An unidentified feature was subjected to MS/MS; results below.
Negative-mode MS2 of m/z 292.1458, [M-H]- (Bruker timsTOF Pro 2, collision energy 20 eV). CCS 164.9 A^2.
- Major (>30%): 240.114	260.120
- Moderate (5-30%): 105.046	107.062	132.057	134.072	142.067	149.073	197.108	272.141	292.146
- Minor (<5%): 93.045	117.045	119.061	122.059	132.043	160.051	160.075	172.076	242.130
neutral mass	293.1540
precursor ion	C15H19FN3O2-
fragments	260.120 C14H15FN3O-; 240.114 C14H14N3O-; 142.067 C7H9FNO-
neutral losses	CH4O (methanol) to 260.120
formula	C15H20FN3O2
rdbe	7
groups	amide, methoxy, pyrrolidine, imidazole
smiles	COC1CC(c2ncc[nH]2)N(C(=O)C(F)=C2CCCC2)C1
